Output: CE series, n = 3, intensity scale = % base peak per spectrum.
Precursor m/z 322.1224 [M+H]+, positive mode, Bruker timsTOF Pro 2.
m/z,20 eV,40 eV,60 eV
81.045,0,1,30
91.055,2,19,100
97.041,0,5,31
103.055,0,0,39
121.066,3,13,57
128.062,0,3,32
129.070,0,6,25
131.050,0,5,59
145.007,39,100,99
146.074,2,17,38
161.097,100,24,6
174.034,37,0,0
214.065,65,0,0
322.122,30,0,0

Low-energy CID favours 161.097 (C11H13O+), whereas high-energy CID favours 91.055 (C7H7+).
1. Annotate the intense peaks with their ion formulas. 214.065 C8H12N3O2S+; 161.097 C11H13O+; 146.074 C5H12N3S+; 145.007 C4H5N2O2S+; 131.050 C9H7O+; 129.070 C10H9+; 128.062 C10H8+; 121.066 C8H9O+
2. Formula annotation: C15H19N3O3S
3. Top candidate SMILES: COc1ccccc1C1CCN(S(=O)(=O)c2cn[nH]c2C)C1
